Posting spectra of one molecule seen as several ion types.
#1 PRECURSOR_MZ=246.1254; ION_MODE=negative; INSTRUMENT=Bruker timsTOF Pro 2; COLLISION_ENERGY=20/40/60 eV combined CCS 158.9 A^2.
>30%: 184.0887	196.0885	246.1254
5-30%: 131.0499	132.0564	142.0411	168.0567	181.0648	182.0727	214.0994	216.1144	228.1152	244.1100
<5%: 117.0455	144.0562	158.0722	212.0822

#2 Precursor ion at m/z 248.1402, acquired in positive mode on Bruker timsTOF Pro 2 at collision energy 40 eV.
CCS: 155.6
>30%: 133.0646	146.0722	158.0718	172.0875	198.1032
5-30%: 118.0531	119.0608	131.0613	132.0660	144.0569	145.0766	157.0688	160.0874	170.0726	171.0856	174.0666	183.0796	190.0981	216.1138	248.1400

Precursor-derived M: 247.1327 from 246.1254 as [M-H]-, 247.1329 from 248.1402 as [M+H]+.
- Identify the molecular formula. C13H17N3O2
- MS2 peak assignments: from the [M+H]+ precursor, 198.1032 C12H12N3+, 172.0875 C10H10N3+, 158.0718 C9H8N3+, 146.0722 C8H8N3+, 119.0608 C7H7N2+
- Structure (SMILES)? COC1CC(CO)N(c2nc3ccccc3[nH]2)C1
